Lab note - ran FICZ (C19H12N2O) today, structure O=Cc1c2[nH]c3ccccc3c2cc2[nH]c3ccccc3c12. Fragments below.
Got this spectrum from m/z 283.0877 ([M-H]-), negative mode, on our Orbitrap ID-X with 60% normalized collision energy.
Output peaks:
strong (>30%): 254.0839 [C18H10N2-]
medium (5-30%): 255.0918 [C18H11N2-] 253.0762 [C18H9N2-]
